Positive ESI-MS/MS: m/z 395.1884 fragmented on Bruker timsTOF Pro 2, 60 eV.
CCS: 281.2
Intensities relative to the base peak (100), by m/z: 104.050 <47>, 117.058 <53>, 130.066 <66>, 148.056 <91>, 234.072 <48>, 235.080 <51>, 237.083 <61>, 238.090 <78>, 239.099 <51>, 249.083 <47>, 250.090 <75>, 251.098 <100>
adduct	[M+H]+
formula	C22H23FN4O2
fragments	251.098 C16H12FN2+; 250.090 C16H11FN2+; 249.083 C16H10FN2+; 239.099 C15H12FN2+; 238.090 C15H11FN2+; 237.083 C15H10FN2+; 235.080 C16H10FN+; 234.072 C16H9FN+
rdbe	13
smiles	n1(-c2ccccc2)cc(CNC(=O)NC2CCCOC2)c(-c2ccc(F)cc2)n1
